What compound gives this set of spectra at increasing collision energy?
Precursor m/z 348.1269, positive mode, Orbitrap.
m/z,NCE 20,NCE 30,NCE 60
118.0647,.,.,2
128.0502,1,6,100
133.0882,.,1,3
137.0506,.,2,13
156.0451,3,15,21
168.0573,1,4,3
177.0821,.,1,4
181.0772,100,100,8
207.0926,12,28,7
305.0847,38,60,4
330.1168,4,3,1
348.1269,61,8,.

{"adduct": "[M+H]+", "fragments": "305.0847 C16H15ClFN2O+; 207.0926 C11H12FN2O+; 181.0772 C9H10FN2O+; 137.0506 C7H6FN2+", "formula": "C18H19ClFN3O", "smiles": "Cc1cc(C(=O)N2CCN(c3cc(Cl)ccc3C)CC2)ncc1F"}
